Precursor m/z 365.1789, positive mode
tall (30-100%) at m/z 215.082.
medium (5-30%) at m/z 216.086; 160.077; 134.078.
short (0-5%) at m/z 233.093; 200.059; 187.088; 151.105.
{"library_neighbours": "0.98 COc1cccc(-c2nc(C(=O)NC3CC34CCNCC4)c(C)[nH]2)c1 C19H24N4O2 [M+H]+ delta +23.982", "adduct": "[M+H]+", "formula": "C18H22F2N4O2", "smiles": "COc1cccc(-c2nc(C(=O)NC3CCN(CC(F)F)C3)c(C)[nH]2)c1", "name": "N-[1-(2,2-difluoroethyl)pyrrolidin-3-yl]-2-(3-methoxyphenyl)-5-methyl-1H-imidazole-4-carboxamide", "instrument": "Bruker timsTOF Pro 2", "collision_energy": "40 eV", "ccs": "193.4"}
